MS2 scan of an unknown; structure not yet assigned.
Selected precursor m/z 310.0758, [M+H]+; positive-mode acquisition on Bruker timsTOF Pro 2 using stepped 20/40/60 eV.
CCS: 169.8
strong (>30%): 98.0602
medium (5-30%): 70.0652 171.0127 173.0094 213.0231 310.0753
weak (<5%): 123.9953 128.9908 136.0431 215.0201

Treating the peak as [M+H]+ leaves a neutral of 310.0758 - 1.0073 = 309.0685 Da.
59 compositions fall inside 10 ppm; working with C14H13ClFN3O2 (+1.6 ppm; RDBE 9).
Taking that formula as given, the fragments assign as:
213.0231 C9H7ClFN2O+, loss of C5H7NO
171.0127 C7H5ClFN2+, loss of C7H9NO2
98.0602 C5H8NO+, loss of C9H6ClFN2O
70.0652 C4H8N+, loss of C10H6ClFN2O2
The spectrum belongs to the C14H13ClFN3O2 compound O=C1CCCC(Cc2nc(-c3ccc(Cl)cc3F)no2)N1.
